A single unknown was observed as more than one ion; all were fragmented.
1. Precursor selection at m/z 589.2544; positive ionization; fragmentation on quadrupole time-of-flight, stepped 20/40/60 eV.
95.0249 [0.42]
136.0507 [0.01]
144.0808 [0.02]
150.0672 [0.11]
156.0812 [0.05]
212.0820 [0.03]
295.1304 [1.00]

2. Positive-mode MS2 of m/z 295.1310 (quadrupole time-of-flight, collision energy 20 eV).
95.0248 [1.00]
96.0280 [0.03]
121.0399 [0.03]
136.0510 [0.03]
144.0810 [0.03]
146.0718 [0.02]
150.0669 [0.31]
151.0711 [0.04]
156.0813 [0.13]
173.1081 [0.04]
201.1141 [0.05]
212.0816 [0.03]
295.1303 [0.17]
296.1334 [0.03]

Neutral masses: 294.1236 from 589.2544 as [2M+H]+; 294.1237 from 295.1310 as [M+H]+.
Identify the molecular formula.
C15H14N6O
Top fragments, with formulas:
from the [2M+H]+ precursor, 295.1304 C15H15N6O+; 150.0672 C7H8N3O+; 95.0249 C4H3N2O+
Structure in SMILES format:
O=C(c1cc[nH]n1)N1CC(n2cc(-c3ccccc3)nn2)C1
